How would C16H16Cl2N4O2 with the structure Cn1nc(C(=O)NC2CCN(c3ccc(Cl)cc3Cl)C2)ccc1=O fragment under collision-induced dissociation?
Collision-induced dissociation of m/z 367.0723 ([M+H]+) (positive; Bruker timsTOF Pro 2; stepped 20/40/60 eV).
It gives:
Mz 367.0732 Int 100 "C16H17Cl2N4O2+";
Mz 214.0188 Int 46 "C10H10Cl2N+";
Mz 212.0032 Int 5 "C10H8Cl2N+";
Mz 179.0497 Int 5;
Mz 178.0423 Int 5 "C10H9ClN+";
Mz 173.9876 Int 27 "C7H6Cl2N+";
Mz 171.9720 Int 38 "C7H4Cl2N+";
Mz 164.0267 Int 6 "C9H7ClN+";
Mz 151.0190 Int 6;
Mz 144.9612 Int 10 "C6H3Cl2+";
Mz 137.0349 Int 22 "C6H5N2O2+"
